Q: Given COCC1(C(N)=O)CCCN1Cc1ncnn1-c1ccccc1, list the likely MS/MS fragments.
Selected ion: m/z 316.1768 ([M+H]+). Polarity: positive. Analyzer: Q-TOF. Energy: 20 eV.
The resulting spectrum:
big peaks (above 30% of base peak)	271.1563 / 171.1137 / 114.0921 / 316.1778
mid-size peaks (5-30%)	284.1518 / 126.0923
small peaks (below 5%)	139.0875 / 239.1309
Ion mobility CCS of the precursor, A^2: 172.0
